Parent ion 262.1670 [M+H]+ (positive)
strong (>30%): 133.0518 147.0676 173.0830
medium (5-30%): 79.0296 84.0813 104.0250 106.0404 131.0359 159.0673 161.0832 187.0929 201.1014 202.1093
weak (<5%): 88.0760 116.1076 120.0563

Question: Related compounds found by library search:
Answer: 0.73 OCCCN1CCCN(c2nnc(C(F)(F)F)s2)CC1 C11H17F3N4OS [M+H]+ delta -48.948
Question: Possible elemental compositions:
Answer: C13H19N5O (+2.9 ppm), C8H19F4N5 (+7.9 ppm), C12H23NO5 (+8.0 ppm); 8 CHNOPSFCl formulas within 10 ppm
Question: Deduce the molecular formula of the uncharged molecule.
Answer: C13H19N5O
Question: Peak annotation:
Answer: 173.0830 C9H9N4+, 147.0676 C7H7N4+, 133.0518 C6H5N4+
Question: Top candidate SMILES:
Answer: O(C)CCN1CCCN(c2nccnc2C#N)CC1
Question: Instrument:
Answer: Bruker timsTOF Pro 2
Question: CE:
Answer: 40 eV
Question: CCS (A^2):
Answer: 155.4
